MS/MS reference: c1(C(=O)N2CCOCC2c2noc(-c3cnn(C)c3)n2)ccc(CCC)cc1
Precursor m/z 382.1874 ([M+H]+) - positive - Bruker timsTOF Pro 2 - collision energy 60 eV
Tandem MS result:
91.054 100
147.081 68
119.086 27
117.070 10
103.054 4
104.062 3
118.041 3
79.054 3
CCS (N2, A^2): 198.6
